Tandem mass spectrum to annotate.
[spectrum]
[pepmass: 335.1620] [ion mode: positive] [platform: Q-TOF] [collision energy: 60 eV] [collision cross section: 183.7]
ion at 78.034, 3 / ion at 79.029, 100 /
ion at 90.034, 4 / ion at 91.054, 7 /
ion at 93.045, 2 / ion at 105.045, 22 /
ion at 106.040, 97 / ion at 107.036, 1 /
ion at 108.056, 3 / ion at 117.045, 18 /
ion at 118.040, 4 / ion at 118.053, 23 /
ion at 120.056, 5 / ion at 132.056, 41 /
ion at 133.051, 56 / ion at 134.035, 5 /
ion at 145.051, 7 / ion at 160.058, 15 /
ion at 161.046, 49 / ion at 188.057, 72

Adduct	[M+H]+
Formula	C18H18N6O
Smiles	CC1CN(C(=O)Nc2cnn(-c3ncccn3)c2)C1c1ccccc1
